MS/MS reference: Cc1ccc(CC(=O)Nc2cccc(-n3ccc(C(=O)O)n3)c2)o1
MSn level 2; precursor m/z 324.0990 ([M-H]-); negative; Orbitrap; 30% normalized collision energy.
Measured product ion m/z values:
'50.0034','2' C3N-|'93.0345','2' C6H5O-|'95.0500','4' C6H7O-|'121.0292','6' C7H5O2-|'133.0404','4'|'158.0720','54' C9H8N3-|'184.0510','100' C10H6N3O-|'280.1081','30' C16H14N3O2-
